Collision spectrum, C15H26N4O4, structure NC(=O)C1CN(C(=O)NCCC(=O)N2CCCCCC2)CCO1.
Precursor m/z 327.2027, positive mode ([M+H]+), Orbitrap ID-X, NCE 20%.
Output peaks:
131.0814, 100 [C5H11N2O2+] / 197.1284, 77 [C10H17N2O2+] / 228.0979, 8 [C9H14N3O4+] / 327.2023, 20 [C15H27N4O4+]
